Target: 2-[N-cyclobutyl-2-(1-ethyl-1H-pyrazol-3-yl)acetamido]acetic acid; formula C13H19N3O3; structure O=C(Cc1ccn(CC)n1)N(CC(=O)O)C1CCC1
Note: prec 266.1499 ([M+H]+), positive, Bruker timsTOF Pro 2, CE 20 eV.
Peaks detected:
m/z 81.046 (4), 84.082 (18), 88.040 (10), 109.077 (100), 130.087 (81), 137.071 (73), 155.082 (41), 166.098 (4), 212.104 (6), 220.145 (11), 248.140 (11), 266.151 (32)
